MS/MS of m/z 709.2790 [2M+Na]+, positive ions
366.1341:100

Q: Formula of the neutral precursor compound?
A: C17H18FN5O2
Q: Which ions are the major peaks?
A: 366.1341 C17H18FN5NaO2+
Q: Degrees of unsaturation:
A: 11
Q: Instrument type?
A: Bruker timsTOF Pro 2
Q: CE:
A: 20 eV
Q: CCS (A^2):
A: 244.4
